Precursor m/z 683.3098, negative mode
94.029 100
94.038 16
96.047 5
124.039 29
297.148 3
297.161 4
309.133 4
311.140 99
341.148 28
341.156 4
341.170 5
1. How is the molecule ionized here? [2M-H]-
2. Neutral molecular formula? C19H22N2O4
3. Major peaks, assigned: 311.140 C18H19N2O3-, 124.039 C6H6NO2-, 94.029 C5H4NO-
4. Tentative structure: C1N(C(=O)c2c[nH]c(=O)cc2OC)CCCC1(CO)c1ccccc1
5. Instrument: Bruker timsTOF Pro 2
6. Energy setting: 60 eV
7. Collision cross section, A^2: 266.3
